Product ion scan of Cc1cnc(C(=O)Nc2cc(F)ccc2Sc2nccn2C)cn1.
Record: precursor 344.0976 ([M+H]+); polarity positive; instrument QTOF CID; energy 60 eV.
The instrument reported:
294.1150 : 188 / 278.0845 : 138 / 253.0882 : 71 / 167.9918 : 109 = C7H3FNOS+ / 113.0170 : 440 = C4H5N2S+ / 93.0449 : 999 = C5H5N2+ / 71.9904 : 646 / 66.0339 : 299 = C4H4N+
